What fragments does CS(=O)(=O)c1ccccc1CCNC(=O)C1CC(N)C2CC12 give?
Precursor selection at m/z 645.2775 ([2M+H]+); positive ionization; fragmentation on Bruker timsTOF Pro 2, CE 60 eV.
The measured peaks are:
intense	183.048, 226.054
moderate	185.043, 200.072, 306.116, 323.142
faint	81.069, 104.060, 107.049, 148.074
